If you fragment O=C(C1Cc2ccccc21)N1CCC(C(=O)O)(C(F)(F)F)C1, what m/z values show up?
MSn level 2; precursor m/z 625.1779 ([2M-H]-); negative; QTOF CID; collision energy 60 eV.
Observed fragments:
peak_mz = 166.066 | rel_int = 3
peak_mz = 180.081 | rel_int = 26
peak_mz = 181.066 | rel_int = 3
peak_mz = 186.073 | rel_int = 9
peak_mz = 210.073 | rel_int = 4
peak_mz = 228.083 | rel_int = 19
peak_mz = 230.078 | rel_int = 4
peak_mz = 248.089 | rel_int = 100
CCS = 222.5
